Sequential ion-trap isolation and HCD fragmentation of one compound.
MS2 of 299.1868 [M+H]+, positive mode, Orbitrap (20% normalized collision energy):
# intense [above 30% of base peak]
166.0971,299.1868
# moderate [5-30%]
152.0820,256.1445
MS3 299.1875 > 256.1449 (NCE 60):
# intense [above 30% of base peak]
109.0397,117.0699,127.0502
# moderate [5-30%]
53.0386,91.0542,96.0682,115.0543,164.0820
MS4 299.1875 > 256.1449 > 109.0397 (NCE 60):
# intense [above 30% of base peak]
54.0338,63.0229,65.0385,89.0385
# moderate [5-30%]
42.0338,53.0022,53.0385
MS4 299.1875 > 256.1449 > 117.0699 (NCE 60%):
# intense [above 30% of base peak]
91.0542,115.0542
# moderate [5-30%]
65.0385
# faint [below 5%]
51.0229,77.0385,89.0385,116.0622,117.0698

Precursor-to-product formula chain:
C17H23N4O+ -(C2H5N)-> C15H18N3O+ -(C10H13N)-> C5H5N2O+
C17H23N4O+ -(C2H5N)-> C15H18N3O+ -(C6H9N3O)-> C9H9+
- Elemental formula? C17H22N4O
- Structure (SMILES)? Cc1cc(C(=O)N2CCN(C)C(Cc3ccccc3)C2)n[nH]1
